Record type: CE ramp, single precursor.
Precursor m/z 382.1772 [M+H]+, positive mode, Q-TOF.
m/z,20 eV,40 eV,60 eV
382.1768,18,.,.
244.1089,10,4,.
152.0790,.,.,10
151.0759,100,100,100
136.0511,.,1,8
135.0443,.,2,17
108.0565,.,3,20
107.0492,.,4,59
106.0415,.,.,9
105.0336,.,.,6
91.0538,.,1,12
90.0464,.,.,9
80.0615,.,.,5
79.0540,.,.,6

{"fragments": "244.1089 C13H14N3O2+; 151.0759 C9H11O2+; 135.0443 C8H7O2+; 108.0565 C5H6N3+; 107.0492 C7H7O+; 91.0538 C7H7+", "formula": "C21H23N3O4", "smiles": "CCOc1ccc(-n2ccnc(NCc3ccc(OC)c(OC)c3)c2=O)cc1", "name": "3-{[(3,4-dimethoxyphenyl)methyl]amino}-1-(4-ethoxyphenyl)-1,2-dihydropyrazin-2-one"}
